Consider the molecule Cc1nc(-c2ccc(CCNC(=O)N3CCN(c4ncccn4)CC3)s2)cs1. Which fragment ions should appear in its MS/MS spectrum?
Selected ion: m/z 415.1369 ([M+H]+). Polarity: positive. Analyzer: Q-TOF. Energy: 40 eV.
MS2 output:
| m/z | rel. int. |
|---|---|
| 122.072 | 100 |
| 165.114 | 62 |
| 191.093 | 27 |
| 149.083 | 19 |
| 148.088 | 13 |
| 208.025 | 8 |
| 251.030 | 5 |
